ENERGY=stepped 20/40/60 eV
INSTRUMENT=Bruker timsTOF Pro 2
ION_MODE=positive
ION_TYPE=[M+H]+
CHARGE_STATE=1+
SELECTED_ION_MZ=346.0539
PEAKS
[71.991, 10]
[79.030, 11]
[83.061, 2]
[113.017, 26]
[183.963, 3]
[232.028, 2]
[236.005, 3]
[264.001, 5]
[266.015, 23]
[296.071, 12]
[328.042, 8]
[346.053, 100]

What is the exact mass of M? 345.0451. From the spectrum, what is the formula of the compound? C15H12ClN5OS. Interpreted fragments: 266.015 C11H9ClN3OS+; 113.017 C4H5N2S+; 79.030 C4H3N2+. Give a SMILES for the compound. Cn1ccnc1Sc1ccc(Cl)cc1NC(=O)c1cnccn1.
